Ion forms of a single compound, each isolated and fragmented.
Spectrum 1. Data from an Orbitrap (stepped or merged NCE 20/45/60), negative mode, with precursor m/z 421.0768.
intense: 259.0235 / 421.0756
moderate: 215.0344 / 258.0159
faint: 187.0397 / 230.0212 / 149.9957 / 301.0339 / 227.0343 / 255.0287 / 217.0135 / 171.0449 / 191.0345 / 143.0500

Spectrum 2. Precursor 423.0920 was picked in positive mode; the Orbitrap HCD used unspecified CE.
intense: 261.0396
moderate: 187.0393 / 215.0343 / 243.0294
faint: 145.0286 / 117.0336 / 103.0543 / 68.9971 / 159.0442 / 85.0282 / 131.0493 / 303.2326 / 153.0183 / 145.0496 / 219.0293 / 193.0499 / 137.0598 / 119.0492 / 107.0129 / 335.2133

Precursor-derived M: 422.0841 from 421.0768 as [M-H]-; 422.0847 from 423.0920 as [M+H]+.
formula	C19H18O11
fragments	from the [M+H]+ precursor, 261.0396 C13H9O6+, 243.0294 C13H7O5+, 215.0343 C12H7O4+, 68.9971 C3HO2+
smiles	O=c1c2c(O)cc(OC3OC(CO)C(O)C(O)C3O)cc2oc2c(O)ccc(O)c12
